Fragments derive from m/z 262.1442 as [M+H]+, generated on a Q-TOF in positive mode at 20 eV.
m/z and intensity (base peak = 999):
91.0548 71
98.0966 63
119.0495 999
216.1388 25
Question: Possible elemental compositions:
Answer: C15H19NO3 (+1.6 ppm), C13H21F2NS (+2.5 ppm), C12H20FNO4 (-2.7 ppm); 9 CHNOPSFCl formulas within 10 ppm
Question: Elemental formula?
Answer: C15H19NO3
Question: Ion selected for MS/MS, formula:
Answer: C15H20NO3+
Question: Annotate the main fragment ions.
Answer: 119.0495 C8H7O+, 98.0966 C6H12N+, 91.0548 C7H7+
Question: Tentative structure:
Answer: Cc1ccccc1C(=O)NC1(C(=O)O)CCCCC1
